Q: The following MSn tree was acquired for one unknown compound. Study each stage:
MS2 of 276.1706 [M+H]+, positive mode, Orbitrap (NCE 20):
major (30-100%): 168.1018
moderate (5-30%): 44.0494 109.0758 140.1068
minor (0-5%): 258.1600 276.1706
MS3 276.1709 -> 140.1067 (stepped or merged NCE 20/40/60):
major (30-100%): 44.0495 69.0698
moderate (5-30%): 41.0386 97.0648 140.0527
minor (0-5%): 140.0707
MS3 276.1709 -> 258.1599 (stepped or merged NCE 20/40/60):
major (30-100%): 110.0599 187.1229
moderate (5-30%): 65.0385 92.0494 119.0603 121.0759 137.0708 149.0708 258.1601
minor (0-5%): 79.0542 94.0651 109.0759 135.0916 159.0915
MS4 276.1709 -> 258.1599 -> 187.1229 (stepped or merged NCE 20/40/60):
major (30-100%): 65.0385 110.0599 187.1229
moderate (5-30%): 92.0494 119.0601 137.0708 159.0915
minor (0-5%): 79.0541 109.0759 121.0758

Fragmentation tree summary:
C15H22N3O2+ -(C7H8N2O)-> C8H14NO+
C15H22N3O2+ -(H2O)-> C15H20N3O+
Molecular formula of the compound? C15H21N3O2. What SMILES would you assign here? Cc1ccnc(NC(=O)CN(C)C(=O)C2CCCC2)c1.
